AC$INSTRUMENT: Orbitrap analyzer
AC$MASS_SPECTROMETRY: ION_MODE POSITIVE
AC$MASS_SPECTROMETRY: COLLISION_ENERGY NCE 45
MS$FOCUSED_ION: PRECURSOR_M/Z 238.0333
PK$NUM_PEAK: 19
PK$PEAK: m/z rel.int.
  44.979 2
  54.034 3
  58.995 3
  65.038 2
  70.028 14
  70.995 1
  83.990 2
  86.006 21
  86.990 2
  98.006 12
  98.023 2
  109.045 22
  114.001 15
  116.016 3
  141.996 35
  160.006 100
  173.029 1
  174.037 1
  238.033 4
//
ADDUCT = [M+H]+
NEUTRAL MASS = 237.0260
CANDIDATE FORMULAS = C5H7F4NO5 (0.0 ppm), C11H8FNO2S (+0.2 ppm), C9H2F3N5 (-0.9 ppm), C6H11F4NS2 (-3.7 ppm), C6H9ClFN5S (+3.8 ppm); 7 CHNOPSFCl formulas within 5 ppm
FORMULA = C11H8FNO2S
FRAGMENTS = 141.996 C5H4NO2S+; 114.001 C4H4NOS+; 109.045 C7H6F+; 98.006 C4H4NS+; 86.006 C3H4NS+
DIAGNOSTIC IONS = 109.045 = fluorobenzyl
RDBE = 8
SMILES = O=C(O)c1cnc(Cc2ccccc2F)s1
